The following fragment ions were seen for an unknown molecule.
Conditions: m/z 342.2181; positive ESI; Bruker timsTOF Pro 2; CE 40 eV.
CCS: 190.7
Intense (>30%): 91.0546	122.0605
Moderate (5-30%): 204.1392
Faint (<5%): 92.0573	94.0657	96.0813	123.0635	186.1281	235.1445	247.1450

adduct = [M+H]+
formula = C20H27N3O2
smiles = Cc1ccc(C(=O)NC2CN(Cc3ccccc3)CCC2CO)n1C
